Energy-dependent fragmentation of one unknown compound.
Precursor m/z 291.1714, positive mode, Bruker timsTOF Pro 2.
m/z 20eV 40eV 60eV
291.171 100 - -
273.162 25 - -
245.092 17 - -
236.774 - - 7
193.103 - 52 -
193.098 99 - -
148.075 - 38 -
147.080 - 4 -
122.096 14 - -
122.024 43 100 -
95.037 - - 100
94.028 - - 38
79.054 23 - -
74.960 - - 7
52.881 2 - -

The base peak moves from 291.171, C16H23N2O3+, at the lowest energy to 95.037, C5H5NO+, at the highest.
Q: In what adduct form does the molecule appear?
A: [M+H]+
Q: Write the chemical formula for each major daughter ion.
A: 273.162 C16H21N2O2+; 193.098 C10H13N2O2+; 148.075 C9H10NO+; 122.096 C8H12N+; 122.024 C6H4NO2+; 95.037 C5H5NO+; 94.028 C5H4NO+; 79.054 C6H7+
Q: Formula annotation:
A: C16H22N2O3
Q: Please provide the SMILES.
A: CC1(C)CN(C(=O)c2cc[nH]c(=O)c2)CC2(CCCC2)O1
Q: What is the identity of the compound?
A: 4-{7,7-dimethyl-6-oxa-9-azaspiro[4.5]decane-9-carbonyl}-1,2-dihydropyridin-2-one
